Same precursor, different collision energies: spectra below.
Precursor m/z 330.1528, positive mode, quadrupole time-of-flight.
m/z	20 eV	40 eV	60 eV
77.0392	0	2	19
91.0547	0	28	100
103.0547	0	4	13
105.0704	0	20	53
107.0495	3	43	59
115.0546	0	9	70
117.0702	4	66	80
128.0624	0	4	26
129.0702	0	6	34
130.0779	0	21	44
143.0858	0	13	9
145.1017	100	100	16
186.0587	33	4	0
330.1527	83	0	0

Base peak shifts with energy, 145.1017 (C11H13+) first, then 91.0547 (C7H7+) at the top of the ramp.
1. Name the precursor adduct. [M+H]+
2. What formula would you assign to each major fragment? 186.0587 C8H12NO2S+, 145.1017 C11H13+, 143.0858 C11H11+, 130.0779 C10H10+, 129.0702 C10H9+, 128.0624 C10H8+, 117.0702 C9H9+, 115.0546 C9H7+
3. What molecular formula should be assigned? C19H23NO2S
4. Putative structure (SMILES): C1CC(NCc2ccc(S(C)(=O)=O)cc2)CCc2ccccc21
